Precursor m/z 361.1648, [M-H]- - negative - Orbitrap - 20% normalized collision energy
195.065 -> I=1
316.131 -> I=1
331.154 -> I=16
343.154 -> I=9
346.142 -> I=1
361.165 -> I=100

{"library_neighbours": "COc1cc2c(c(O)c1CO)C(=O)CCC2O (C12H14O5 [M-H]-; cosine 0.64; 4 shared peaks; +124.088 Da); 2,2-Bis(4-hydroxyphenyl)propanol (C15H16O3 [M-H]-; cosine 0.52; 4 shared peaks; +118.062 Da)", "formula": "C20H26O6", "precursor_ion": "C20H25O6-", "neutral_losses": "H2O (water) to 343.154; CH2O (formaldehyde) to 331.154", "groups": "phenol; alcohol; methoxy; benzene ring", "smiles": "COc1cc(CC(CO)c2cc(CCCO)cc(OC)c2O)ccc1O", "name": "Tetrahydrodehydrodiconiferyl alcohol"}
